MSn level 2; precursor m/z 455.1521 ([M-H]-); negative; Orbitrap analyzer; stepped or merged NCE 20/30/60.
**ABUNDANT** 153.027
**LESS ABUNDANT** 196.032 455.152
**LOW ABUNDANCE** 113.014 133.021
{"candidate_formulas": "C14H30F2N2O10S (+1.0 ppm), C13H28F4N6O3S2 (-1.5 ppm), C15H26F2N6O6S (-1.9 ppm), C23H22F2N4O4 (-3.4 ppm); 137 CHNOPSFCl formulas within 5 ppm", "formula": "C23H22F2N4O4", "fragments": "196.032 C8H4F2N3O-", "class": "Benzene and substituted derivatives / Anilides", "smiles": "O=C(O)CC1CCC(c2ccc(NC(=O)c3nnc(Nc4ccc(F)c(F)c4)o3)cc2)CC1"}
